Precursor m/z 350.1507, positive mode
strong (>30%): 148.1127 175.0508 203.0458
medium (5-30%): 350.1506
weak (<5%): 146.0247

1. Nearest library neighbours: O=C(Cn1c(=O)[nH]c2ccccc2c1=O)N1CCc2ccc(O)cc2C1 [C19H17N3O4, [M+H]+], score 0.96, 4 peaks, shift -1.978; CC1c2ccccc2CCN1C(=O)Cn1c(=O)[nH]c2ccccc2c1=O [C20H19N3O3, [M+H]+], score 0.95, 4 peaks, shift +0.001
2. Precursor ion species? [M+H]+
3. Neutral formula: C20H19N3O3
4. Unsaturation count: 13
5. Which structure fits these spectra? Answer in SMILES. CC1Cc2ccccc2CN1C(=O)Cn1c(=O)[nH]c2ccccc2c1=O
6. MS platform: Bruker timsTOF Pro 2
7. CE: 20 eV
8. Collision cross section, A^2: 180.3
